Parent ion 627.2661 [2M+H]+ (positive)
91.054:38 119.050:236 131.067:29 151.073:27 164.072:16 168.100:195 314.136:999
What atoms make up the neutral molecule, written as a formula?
C16H18F3NO2
Annotate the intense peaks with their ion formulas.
314.136 C16H19F3NO2+; 168.100 C7H13F3N+; 119.050 C8H7O+; 91.054 C7H7+
Does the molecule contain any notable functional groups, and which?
amide; benzene ring; trifluoromethyl
Connectivity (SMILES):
O=C(NC1CCCCC1C(F)(F)F)C1Cc2ccccc2O1
MS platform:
Bruker timsTOF Pro 2
Which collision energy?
20/40/60 eV combined
CCS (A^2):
243.4
